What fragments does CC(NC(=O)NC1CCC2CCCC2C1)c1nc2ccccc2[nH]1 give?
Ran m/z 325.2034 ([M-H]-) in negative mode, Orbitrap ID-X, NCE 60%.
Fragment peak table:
strong (>30%): 117.0454 [C7H5N2-] 160.0875 [C9H10N3-]
medium (5-30%): 143.0609 [C9H7N2-]
weak (<5%): 144.0689 [C9H8N2-]
